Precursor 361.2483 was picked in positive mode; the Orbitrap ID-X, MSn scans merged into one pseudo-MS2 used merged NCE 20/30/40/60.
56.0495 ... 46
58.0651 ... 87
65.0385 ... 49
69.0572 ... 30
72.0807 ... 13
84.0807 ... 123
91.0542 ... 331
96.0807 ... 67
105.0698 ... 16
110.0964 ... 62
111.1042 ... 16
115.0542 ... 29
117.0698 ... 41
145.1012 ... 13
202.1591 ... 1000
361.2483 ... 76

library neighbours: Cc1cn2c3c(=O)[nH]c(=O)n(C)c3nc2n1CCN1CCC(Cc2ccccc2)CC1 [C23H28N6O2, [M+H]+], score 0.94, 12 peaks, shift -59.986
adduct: [M+H]+
neutral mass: 360.2413
formula: C21H32N2O3
precursor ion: C21H33N2O3+
fragments: 202.1591 C14H20N+; 91.0542 C7H7+; 84.0807 C5H10N+
diagnostic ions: 91.0542 = benzyl/tropylium; 84.0807 = tetrahydropyridinium (piperidine type)
smiles: CCC(C)C(NC(=O)C(C)N1CCC(Cc2ccccc2)CC1)C(=O)O
